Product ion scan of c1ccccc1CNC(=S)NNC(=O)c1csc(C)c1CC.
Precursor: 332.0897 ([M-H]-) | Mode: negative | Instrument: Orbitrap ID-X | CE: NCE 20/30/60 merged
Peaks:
* [183.0591,1.00]
* [332.0889,0.36]
* [207.0466,0.11]
* [298.1013,0.09]
* [71.9782,0.08]
* [57.0089,0.07]
* [225.0153,0.04]
* [57.9752,0.03]
